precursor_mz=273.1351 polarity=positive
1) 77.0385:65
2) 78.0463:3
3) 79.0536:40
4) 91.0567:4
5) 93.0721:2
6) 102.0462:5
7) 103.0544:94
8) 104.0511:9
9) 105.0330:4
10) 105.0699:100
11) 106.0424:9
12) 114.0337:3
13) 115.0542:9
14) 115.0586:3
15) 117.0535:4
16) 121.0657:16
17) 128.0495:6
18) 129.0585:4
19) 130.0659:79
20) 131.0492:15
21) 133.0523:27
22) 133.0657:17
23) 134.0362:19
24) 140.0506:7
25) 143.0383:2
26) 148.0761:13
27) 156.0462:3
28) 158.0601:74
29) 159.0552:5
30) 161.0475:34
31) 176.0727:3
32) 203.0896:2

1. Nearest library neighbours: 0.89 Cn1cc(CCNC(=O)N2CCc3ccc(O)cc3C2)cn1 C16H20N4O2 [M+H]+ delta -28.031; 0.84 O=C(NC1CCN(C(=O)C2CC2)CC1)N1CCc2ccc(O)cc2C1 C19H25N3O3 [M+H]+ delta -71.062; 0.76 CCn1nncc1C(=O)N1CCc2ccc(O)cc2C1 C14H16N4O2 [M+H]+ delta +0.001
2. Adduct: [M+H]+
3. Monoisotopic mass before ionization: 272.1273
4. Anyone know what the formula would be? C14H16N4O2
5. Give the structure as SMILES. C(CC(=O)N1CCc2ccc(O)cc2C1)n1ccnn1
6. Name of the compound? 1-(7-hydroxy-1,2,3,4-tetrahydroisoquinolin-2-yl)-3-(1H-1,2,3-triazol-1-yl)propan-1-one
7. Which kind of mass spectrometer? Bruker timsTOF Pro 2
8. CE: 60 eV
9. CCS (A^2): 167.4
